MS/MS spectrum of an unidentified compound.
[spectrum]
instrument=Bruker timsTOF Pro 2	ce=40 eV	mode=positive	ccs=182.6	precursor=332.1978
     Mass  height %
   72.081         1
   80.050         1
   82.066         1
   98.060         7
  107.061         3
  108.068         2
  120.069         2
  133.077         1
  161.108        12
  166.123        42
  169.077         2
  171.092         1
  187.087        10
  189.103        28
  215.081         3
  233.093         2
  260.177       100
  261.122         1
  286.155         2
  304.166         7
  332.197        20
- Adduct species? [M+H]+
- Molecular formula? C18H25N3O3
- Deduced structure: CCOC(=O)c1cnccc1N1CCC(C(=O)N2CCCC2)CC1
